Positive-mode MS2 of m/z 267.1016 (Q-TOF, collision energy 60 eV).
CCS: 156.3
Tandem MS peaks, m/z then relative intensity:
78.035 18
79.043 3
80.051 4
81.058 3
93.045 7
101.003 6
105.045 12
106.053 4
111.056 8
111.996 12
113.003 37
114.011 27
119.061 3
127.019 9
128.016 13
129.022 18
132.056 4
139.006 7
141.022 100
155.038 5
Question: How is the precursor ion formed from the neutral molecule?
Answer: [M+H]+
Question: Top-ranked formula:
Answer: C12H15ClN4O
Question: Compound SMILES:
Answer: N1C(=O)N(C)C2CCN(c3ccncc3Cl)CC12
Question: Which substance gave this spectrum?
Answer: (3aR,7aS)-5-(3-chloropyridin-4-yl)-1-methyl-octahydro-1H-imidazo[4,5-c]pyridin-2-one
